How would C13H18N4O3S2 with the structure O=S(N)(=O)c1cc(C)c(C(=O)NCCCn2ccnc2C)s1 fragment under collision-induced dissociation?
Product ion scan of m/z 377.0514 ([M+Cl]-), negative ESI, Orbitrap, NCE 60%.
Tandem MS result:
57.9751 : 4 | 70.9956 : 21 | 77.9650 : 5 NO2S- | 78.0343 : 19 C5H4N- | 79.9805 : 4 H2NO2S- | 103.9806 : 11 | 175.9838 : 100 C5H6NO2S2- | 219.9735 : 4
